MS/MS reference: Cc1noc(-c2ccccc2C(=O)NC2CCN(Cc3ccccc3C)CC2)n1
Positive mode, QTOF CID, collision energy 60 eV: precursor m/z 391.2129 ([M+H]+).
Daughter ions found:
77.039	14
79.055	13
102.035	3
103.055	10
105.071	100
130.030	7
187.051	3
Ion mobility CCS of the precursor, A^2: 191.0
